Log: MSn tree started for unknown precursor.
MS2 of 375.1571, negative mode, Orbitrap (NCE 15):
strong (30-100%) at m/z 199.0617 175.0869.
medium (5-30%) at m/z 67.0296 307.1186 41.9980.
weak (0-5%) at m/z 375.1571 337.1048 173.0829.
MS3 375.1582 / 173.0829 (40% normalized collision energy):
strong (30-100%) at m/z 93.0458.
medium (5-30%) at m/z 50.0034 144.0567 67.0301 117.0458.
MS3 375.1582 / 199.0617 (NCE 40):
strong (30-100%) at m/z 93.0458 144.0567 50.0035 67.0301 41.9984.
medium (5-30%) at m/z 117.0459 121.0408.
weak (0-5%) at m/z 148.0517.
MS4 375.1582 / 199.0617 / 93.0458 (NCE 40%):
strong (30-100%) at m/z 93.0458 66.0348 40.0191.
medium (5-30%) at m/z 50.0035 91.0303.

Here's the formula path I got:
C20H19N6O2-, minus C11H10N2O2 gives C9H9N4-
C20H19N6O2-, minus C10H12N2O gives C10H7N4O-
Adduct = [M-H]-
Formula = C20H20N6O2
Smiles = O=C(NCc1cccnc1-n1ccnc1)Nc1cccc(C(=O)NC2CC2)c1
